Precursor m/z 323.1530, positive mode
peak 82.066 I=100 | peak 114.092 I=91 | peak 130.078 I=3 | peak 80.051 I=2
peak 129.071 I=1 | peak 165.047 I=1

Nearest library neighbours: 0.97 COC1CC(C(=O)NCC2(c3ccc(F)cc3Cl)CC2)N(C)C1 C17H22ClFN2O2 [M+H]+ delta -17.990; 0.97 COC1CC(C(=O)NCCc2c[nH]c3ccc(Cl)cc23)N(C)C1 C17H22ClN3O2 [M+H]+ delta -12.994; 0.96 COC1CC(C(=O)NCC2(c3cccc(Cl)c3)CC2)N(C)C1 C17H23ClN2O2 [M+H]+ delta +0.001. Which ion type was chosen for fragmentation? [M+H]+. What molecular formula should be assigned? C17H23ClN2O2. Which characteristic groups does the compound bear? amide; methoxy; tertiary amine; benzene ring; pyrrolidine; aryl chloride. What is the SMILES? COC1CC(C(=O)NCC2(c3ccccc3Cl)CC2)N(C)C1. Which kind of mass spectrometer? Bruker timsTOF Pro 2. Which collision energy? 40 eV. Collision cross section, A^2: 173.7.
